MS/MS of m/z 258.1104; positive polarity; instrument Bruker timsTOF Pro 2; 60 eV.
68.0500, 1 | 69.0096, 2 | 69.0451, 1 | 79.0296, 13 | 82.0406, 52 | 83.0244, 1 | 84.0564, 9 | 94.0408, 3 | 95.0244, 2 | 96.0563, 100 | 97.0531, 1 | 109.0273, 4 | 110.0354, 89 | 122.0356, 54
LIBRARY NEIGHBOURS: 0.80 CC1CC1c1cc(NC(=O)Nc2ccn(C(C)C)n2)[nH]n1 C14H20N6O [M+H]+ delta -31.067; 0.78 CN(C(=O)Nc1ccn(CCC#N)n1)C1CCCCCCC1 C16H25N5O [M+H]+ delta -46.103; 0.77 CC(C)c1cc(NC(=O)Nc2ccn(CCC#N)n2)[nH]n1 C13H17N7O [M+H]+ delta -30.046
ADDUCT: [M+H]+
FORMULA: C11H11N7O
FRAGMENTS: 122.0356 C5H4N3O+; 110.0354 C4H4N3O+; 96.0563 C4H6N3+; 84.0564 C3H6N3+; 82.0406 C3H4N3+; 79.0296 C4H3N2+
SMILES: N#CCCn1ccc(NC(=O)Nc2cccnn2)n1
